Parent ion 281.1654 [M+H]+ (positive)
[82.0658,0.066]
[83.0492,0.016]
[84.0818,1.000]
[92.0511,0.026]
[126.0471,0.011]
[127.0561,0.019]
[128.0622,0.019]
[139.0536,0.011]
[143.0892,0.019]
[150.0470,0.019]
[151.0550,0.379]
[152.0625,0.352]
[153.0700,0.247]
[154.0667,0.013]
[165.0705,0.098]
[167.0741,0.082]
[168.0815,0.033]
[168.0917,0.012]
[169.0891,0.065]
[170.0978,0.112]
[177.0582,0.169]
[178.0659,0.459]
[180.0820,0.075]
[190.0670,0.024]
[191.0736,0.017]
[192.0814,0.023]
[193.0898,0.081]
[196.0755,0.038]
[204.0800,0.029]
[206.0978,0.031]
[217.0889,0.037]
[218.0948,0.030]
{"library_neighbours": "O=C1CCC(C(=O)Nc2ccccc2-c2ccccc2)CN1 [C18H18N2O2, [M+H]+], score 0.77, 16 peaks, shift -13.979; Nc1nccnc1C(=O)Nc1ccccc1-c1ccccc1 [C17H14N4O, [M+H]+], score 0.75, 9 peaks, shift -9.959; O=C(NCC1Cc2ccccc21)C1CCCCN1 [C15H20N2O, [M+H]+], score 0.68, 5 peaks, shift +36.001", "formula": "C18H20N2O", "fragments": "178.0659 C13H8N+; 153.0700 C12H9+; 152.0625 C12H8+; 151.0550 C12H7+; 84.0818 C5H10N+", "smiles": "N1CCCC(C(=O)Nc2ccccc2-c2ccccc2)C1", "instrument": "Bruker timsTOF Pro 2", "collision_energy": "60 eV", "ccs": "170.5"}
